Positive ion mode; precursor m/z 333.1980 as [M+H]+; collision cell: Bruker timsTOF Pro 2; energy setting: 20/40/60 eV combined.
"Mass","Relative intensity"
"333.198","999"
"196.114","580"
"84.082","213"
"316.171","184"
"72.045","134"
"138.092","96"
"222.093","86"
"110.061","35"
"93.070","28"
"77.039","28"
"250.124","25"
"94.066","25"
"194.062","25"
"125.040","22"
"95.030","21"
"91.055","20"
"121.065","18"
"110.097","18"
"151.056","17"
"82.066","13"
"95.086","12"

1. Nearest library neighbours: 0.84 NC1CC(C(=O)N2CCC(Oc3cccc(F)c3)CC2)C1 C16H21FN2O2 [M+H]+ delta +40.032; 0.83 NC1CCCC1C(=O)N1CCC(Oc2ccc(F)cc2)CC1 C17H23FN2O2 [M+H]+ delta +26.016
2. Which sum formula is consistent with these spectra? C19H25FN2O2
3. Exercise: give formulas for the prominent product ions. 316.171 C19H23FNO2+; 196.114 C11H15FNO+; 84.082 C5H10N+
4. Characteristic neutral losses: H3N (ammonia) to 316.171
5. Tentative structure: NC1C2CCC(C2)C1C(=O)N1CCC(Oc2ccc(F)cc2)CC1
